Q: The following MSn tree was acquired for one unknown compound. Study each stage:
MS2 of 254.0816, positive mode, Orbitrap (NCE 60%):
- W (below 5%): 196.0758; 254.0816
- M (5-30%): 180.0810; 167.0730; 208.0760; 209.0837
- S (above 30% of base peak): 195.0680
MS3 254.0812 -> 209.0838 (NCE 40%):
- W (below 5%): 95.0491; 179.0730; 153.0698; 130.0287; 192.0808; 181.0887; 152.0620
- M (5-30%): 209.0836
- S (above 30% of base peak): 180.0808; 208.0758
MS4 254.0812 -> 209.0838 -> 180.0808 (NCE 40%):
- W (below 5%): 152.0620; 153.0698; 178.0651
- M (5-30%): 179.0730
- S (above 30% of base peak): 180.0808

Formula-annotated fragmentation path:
C15H12NO3+ -(CHO2)-> C14H11NO+ -(CHO)-> C13H10N+
Which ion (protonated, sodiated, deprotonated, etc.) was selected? [M+H]+. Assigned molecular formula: C15H11NO3. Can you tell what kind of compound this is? Organoheterocyclic compounds > Quinolines and derivatives > Benzoquinolines. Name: Cridanimod. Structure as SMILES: O=C(O)Cn1c2ccccc2c(=O)c2ccccc21.
